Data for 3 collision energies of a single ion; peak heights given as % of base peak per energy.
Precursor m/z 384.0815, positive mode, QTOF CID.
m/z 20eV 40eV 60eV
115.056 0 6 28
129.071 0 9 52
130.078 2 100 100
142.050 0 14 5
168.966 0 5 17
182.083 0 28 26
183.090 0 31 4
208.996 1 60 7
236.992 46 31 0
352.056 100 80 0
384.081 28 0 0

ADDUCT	[M+K]+
FRAGMENTS	352.056 C15H14F3KNO3+; 183.090 C9H13NO3+; 142.050 C6H8NO3+
FORMULA	C16H18F3NO4
SMILES	CC(CC(=O)N1CCOCC1C(=O)O)c1ccccc1C(F)(F)F
